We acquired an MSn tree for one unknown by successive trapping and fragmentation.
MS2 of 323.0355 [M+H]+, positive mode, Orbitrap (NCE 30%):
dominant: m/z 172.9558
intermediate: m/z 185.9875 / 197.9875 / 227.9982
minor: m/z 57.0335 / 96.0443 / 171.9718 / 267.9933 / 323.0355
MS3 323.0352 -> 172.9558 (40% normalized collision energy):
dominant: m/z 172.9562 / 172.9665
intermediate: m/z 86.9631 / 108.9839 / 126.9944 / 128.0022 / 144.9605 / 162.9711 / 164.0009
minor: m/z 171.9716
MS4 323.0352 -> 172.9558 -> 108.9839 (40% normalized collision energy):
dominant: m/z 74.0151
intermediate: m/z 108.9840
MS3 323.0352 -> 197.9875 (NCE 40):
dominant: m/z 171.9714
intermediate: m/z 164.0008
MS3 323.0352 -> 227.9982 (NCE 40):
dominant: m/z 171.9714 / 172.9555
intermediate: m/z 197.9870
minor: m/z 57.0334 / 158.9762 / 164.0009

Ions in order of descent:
C15H13Cl2N2O2+ -(C8H10N2O)-> C7H3Cl2O+ -(CHClO)-> C6H2Cl+
C15H13Cl2N2O2+ -(C6H7NO2)-> C9H6Cl2N+
C15H13Cl2N2O2+ -(C5H5NO)-> C10H8Cl2NO+
1. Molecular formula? C15H12Cl2N2O2
2. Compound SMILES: O=C(c1ccc(Cl)cc1Cl)N1CC(Oc2ccncc2)C1
3. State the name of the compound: 4-{[1-(2,4-dichlorobenzoyl)azetidin-3-yl]oxy}pyridine
